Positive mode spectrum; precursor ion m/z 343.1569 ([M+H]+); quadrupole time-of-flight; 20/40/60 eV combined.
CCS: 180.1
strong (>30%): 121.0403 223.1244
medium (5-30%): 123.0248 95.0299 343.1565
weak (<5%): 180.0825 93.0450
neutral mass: 342.1492
precursor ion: C18H20FN4O2+
fragments: 223.1244 C12H16FN2O+, 123.0248 C7H4FO+, 95.0299 C6H4F+
formula: C18H19FN4O2
rdbe: 11
groups: amide, urea, benzene ring, pyridine, aryl fluoride
smiles: O=C(Nc1ccncc1)N1CCCN(C(=O)c2ccc(F)cc2)CC1
